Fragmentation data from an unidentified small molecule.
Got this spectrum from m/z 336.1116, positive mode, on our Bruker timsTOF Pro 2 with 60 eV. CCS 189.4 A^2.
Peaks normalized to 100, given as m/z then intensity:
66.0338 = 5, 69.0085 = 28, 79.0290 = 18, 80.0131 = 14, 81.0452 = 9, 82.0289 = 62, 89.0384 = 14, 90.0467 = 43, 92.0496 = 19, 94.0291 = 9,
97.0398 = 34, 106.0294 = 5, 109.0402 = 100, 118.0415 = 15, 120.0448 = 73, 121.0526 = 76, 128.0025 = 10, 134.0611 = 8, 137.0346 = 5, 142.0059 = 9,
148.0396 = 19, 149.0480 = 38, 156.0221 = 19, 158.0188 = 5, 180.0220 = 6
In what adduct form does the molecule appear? [M+H]+
Formula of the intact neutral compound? C16H18ClN3O3
Can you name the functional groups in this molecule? amide; benzene ring; pyrimidine; aryl chloride
Title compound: N-[3-chloro-4-(2-methylpropoxy)phenyl]-2-(2-oxo-1,2-dihydropyrimidin-1-yl)acetamide
Proposed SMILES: CC(C)COc1ccc(NC(=O)Cn2cccnc2=O)cc1Cl
